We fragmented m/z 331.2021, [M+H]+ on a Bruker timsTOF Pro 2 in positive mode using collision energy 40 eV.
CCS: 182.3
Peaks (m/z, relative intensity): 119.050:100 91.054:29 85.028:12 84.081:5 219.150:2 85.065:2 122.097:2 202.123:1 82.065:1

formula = C19H26N2O3
smiles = CCOC1CC1C(=O)N1CCC(NC(=O)c2ccccc2C)CC1
